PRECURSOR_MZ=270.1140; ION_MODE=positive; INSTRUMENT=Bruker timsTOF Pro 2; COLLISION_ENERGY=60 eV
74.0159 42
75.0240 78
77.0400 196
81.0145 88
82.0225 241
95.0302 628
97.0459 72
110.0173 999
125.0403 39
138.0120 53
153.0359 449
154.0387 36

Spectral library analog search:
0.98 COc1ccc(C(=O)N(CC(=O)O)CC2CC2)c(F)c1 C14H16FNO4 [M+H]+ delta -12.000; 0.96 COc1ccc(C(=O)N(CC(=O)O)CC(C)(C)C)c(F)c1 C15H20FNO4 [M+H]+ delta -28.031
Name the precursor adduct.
[M+H]+
Suggest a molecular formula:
C13H16FNO4
Give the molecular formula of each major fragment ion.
153.0359 C8H6FO2+; 110.0173 C6H3FO+; 95.0302 C6H4F+
Structure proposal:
COc1ccc(C(=O)NC(C(=O)O)C(C)C)c(F)c1
